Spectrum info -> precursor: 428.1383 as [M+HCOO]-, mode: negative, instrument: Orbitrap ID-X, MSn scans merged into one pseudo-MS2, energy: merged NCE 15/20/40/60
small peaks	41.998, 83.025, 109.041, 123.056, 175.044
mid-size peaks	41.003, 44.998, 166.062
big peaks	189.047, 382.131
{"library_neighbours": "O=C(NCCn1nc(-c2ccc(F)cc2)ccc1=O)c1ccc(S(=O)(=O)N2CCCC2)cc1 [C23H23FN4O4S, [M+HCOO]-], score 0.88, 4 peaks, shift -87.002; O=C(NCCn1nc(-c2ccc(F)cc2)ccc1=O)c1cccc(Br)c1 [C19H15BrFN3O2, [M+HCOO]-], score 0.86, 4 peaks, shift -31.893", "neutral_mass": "383.1394", "formula": "C19H18FN5O3", "smiles": "Cc1cc(=O)n(CC(=O)NCCn2nc(-c3ccc(F)cc3)ccc2=O)cn1"}
